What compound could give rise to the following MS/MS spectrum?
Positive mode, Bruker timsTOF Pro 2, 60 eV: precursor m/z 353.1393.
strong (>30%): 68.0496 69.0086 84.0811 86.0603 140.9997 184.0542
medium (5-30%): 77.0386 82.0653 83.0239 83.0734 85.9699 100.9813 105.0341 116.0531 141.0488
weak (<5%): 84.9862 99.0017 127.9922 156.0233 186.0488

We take [M+H]+, so the intact neutral weighs 353.1393 - 1.0073 = 352.1320 Da.
Entry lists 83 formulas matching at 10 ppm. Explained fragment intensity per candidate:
C14H20N6O3S +0.7 ppm, 100%
C12H22FN4O5P +2.4 ppm, 98%
C11H21FN6O4S -2.5 ppm, 100%
C9H21ClN10OS +3.2 ppm, 100%
C12H25N4O4PS -3.9 ppm, 99%
Parsimony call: C14H20N6O3S (+0.7 ppm, RDBE 8) beats C11H21FN6O4S, which covers the fragments equally but needs more heteroatom kinds.
Main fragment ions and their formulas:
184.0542 C7H10N3OS+, loss of C7H11N3O2
141.0488 C6H9N2S+, loss of C8H12N4O3
86.0603 C4H8NO+, loss of C10H13N5O2S
69.0086 C2HN2O+, loss of C12H20N4O2S
68.0496 C4H6N+, loss of C10H15N5O3S
So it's CCCCc1nnc(NC(=O)N2CC(O)CC2c2nc(C)no2)s1, which fits C14H20N6O3S.
